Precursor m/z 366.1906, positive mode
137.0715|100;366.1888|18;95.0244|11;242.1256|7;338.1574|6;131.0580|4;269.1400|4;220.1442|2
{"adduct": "[M+Na]+", "neutral_mass": "343.2008", "formula": "C18H25N5O2", "precursor_ion": "C18H25N5NaO2+", "smiles": "C1CCCC(c2nnc(C3CCC3)o2)N1C(=O)c1cnn(CCC)c1", "instrument": "Bruker timsTOF Pro 2", "collision_energy": "40 eV", "ccs": "200.3"}
